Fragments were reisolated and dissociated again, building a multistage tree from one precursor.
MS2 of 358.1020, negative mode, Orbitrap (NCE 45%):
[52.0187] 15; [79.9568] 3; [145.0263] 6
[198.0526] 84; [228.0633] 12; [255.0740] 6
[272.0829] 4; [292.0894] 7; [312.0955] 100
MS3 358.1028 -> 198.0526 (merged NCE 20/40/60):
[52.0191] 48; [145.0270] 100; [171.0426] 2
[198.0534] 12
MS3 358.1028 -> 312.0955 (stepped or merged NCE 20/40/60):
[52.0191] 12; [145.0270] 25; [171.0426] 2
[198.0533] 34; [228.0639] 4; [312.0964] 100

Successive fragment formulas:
C15H15F3N3O4- -(CH2O2)-> C14H13F3N3O2-
{"adduct": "[M+HCOO]-", "formula": "C14H14F3N3O2", "smiles": "c1ccc(CNc2cc(=O)n(C)c(=O)n2C)cc1C(F)(F)F"}
